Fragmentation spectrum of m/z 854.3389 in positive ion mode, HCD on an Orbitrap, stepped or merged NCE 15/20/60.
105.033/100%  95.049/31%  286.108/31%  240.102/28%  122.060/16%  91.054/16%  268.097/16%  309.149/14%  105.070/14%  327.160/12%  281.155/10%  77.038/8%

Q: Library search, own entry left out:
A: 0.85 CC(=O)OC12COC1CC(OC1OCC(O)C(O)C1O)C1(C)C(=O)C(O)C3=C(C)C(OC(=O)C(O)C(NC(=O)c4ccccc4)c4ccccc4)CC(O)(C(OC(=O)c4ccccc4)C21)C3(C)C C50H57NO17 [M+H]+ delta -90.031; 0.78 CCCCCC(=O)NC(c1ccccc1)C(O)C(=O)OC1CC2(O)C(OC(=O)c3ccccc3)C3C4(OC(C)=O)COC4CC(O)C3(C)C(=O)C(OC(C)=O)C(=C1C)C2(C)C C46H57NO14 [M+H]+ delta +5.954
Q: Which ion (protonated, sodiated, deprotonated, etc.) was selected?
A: [M+H]+
Q: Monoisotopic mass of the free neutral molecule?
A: 853.3310
Q: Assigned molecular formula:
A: C47H51NO14
Q: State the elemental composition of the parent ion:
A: C47H52NO14+
Q: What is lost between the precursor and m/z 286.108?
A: C31H36O10
Q: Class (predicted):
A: Lipids and lipid-like molecules > Prenol lipids > Diterpenoids
Q: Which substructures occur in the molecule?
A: ester; amide; ketone; alcohol; benzene ring
Q: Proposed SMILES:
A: CC(=O)OC1C(=O)C2(C)C(O)CC3OCC3(OC(C)=O)C2C(OC(=O)c2ccccc2)C2(O)CC(OC(=O)C(O)C(NC(=O)c3ccccc3)c3ccccc3)C(C)=C1C2(C)C
Q: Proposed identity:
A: 7-Epitaxol
Q: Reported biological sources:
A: Taxus cuspidata, Taxus baccata, Taxus brevifolia, Taxus wallichiana, among others
